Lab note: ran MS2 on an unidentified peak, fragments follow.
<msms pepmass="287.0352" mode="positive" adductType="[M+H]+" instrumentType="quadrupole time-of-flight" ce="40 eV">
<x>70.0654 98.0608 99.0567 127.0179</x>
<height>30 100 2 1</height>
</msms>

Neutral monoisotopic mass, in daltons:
286.0276
Parent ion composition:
C12H13Cl2N2O2+
Give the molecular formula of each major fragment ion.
98.0608 C5H8NO+, 70.0654 C4H8N+
Annotate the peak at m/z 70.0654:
C4H8N+
Determine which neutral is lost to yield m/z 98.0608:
C7H5Cl2NO
Anyone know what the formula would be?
C12H12Cl2N2O2
rdbe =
7
Annotated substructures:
amide, lactam, benzene ring, aryl chloride
Connectivity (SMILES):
O=C1CCCC(C(=O)Nc2cc(Cl)cc(Cl)c2)N1
